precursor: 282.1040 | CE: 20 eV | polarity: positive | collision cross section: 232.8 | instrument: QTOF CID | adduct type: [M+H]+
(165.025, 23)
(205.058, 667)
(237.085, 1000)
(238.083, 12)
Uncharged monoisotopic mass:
281.0976
Elemental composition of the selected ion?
C13H14F2N3O2+
What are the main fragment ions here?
237.085 C12H11F2N2O+, 205.058 C11H7F2N2+
m/z 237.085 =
C12H11F2N2O+
What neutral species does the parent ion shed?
CH3NO (formamide (or NH3 + CO)) to 237.085
Which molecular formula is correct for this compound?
C13H13F2N3O2
How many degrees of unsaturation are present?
8
Substructures:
amide, methoxy, aniline nitrogen, nitrile, benzene ring, pyrrolidine, aryl fluoride
Structure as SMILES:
O(C)C1CC(C(N)=O)N(c2c(F)cc(C#N)cc2F)C1
Compound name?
(2S,4S)-1-(4-cyano-2,6-difluorophenyl)-4-methoxypyrrolidine-2-carboxamide
